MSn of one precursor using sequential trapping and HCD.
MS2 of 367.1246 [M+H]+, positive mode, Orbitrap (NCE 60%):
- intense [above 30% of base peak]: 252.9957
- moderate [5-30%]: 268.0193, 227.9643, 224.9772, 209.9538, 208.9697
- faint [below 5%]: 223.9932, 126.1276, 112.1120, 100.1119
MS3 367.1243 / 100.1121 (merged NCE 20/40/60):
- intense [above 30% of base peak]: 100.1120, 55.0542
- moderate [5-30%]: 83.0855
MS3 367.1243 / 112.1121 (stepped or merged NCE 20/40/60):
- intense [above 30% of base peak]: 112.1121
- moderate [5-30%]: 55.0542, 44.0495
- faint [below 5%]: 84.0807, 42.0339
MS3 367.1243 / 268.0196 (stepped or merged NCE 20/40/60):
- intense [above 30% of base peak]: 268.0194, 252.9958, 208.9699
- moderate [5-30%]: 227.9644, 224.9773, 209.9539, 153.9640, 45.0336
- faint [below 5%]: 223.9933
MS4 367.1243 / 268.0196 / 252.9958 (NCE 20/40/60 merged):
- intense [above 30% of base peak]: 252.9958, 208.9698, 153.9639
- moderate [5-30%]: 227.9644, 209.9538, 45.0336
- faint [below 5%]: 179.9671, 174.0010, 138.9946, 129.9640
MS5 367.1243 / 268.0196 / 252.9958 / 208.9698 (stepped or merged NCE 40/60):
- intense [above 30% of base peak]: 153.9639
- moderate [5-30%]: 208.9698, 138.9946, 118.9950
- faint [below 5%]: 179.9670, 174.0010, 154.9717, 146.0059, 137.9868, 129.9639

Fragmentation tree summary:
C18H24ClN2O2S+, minus C12H10ClNO2S gives C6H14N+
C18H24ClN2O2S+, minus C11H10ClNO2S gives C7H14N+
C18H24ClN2O2S+, minus C6H13N gives C12H11ClNO2S+, minus CH3 gives C11H8ClNO2S+, minus C2H4O gives C9H4ClNOS+
1. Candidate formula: C18H23ClN2O2S
2. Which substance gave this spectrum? 6-chloro-3-methoxy-N-[2-(2-methylpiperidin-1-yl)ethyl]-1-benzothiophene-2-carboxamide
3. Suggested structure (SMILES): c1c(Cl)ccc2c(OC)c(C(=O)NCCN3CCCCC3C)sc12
